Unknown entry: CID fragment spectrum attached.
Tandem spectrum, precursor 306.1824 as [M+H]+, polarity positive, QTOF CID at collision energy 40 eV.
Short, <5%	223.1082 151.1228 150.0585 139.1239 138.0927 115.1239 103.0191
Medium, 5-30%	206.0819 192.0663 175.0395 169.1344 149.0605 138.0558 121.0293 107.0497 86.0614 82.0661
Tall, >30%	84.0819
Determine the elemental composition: C16H23N3O3
Connectivity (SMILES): CN(C(=O)CCOc1ccc(C(N)=O)cc1)C1CCNCC1
